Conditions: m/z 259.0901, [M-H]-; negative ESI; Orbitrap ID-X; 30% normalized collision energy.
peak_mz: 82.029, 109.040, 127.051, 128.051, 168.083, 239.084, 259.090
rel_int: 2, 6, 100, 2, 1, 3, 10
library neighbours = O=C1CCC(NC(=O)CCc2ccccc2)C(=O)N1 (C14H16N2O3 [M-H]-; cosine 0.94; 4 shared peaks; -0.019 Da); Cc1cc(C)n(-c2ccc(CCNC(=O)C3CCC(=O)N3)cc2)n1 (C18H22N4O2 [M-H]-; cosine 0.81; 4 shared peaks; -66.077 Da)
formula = C11H14F2N2O3
fragments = 239.084 C11H12FN2O3-, 127.051 C5H7N2O2-, 109.040 C5H5N2O-
rdbe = 5
smiles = O=C1CCC(NC(=O)C2CCC(F)(F)C2)C(=O)N1
name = N-(2,6-dioxopiperidin-3-yl)-3,3-difluorocyclopentane-1-carboxamide
